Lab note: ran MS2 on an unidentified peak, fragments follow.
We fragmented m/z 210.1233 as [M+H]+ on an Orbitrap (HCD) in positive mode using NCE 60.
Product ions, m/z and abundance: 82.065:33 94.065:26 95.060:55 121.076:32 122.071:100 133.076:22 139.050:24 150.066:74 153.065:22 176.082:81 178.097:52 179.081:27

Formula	C10H15N3O2
Smiles	c1nc(C2CCNCC2)[nH]c1C(=O)OC
